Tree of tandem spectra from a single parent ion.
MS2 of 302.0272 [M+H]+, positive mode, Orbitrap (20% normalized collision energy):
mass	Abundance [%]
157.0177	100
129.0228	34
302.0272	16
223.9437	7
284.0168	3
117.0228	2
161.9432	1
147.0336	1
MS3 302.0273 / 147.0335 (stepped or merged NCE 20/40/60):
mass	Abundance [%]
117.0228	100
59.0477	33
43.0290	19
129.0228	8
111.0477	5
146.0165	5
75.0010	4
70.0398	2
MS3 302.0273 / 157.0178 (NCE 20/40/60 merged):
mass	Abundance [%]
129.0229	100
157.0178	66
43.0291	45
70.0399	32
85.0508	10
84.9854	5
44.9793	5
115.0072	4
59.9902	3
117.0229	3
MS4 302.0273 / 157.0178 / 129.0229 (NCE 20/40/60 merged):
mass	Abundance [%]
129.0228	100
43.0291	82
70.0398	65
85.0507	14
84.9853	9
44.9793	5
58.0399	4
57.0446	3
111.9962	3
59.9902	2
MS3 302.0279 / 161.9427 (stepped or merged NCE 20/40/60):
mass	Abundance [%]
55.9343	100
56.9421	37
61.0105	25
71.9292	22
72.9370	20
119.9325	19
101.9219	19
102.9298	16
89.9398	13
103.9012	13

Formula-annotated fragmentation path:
C10H10ClFN5OS+, minus C6H5ClFN gives C4H5N4OS+, minus CO gives C3H5N4S+
1. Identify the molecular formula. C10H9ClFN5OS
2. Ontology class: Anilides
3. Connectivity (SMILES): Nc1nc(SCC(=O)Nc2ccc(F)c(Cl)c2)n[nH]1
